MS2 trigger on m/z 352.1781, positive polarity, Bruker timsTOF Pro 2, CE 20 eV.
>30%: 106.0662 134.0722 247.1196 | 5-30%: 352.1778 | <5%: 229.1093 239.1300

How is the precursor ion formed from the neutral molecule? [M+H]+. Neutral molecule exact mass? 351.1695. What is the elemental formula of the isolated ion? C19H22N5O2+. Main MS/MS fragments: 247.1196 C12H15N4O2+, 229.1093 C12H13N4O+, 134.0722 C7H8N3+, 106.0662 C7H8N+. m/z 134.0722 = C7H8N3+. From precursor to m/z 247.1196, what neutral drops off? C7H7N. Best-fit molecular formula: C19H21N5O2. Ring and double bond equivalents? 12. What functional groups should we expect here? amide; benzene ring; pyridine; imidazole. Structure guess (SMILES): CC(=O)NC(C)C(=O)Nc1nc2ccccc2n1CCc1ccccn1. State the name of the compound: 2-acetamido-N-{1-[2-(pyridin-2-yl)ethyl]-1H-1,3-benzodiazol-2-yl}propanamide.
